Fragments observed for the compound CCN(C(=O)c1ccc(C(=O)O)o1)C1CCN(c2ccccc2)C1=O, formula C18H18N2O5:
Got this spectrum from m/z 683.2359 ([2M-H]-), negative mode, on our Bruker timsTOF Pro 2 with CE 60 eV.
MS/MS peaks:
Intense: 204.0669 [C11H10NO3-], 297.1236 [C17H17N2O3-]
Moderate: 92.0496 [C6H6N-], 138.0569 [C7H8NO2-], 148.0762 [C9H10NO-], 162.0184 [C8H4NO3-], 182.0969, 192.0660 [C10H10NO3-], 201.1029 [C12H13N2O-], 253.1352 [C16H17N2O-], 269.0929 [C15H13N2O3-], 279.1134 [C17H15N2O2-]
